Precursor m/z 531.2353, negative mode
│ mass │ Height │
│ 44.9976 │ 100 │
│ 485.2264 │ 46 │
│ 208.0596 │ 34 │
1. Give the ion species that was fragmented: [M+HCOO]-
2. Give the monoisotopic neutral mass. 486.2366
3. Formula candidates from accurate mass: C26H34N2O7 (+1.0 ppm), C16H32F6N6O4 (-3.8 ppm), C14H35ClF4N10S (-4.2 ppm); 101 CHNOPSFCl formulas within 5 ppm
4. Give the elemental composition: C26H34N2O7
5. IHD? 11
6. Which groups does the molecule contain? amide; methoxy; benzene ring; piperidine
7. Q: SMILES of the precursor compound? COc1cc(CNC(=O)C2(C)CCN(C(=O)c3cc(OC)c(OC)c(OC)c3)CC2)cc(OC)c1
8. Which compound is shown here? N-[(3,5-DIMETHOXYPHENYL)METHYL]-4-METHYL-1-(3,4,5-TRIMETHOXYBENZOYL)PIPERIDINE-4-CARBOXAMIDE
9. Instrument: Orbitrap ID-X
10. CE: NCE 15/20/60 merged
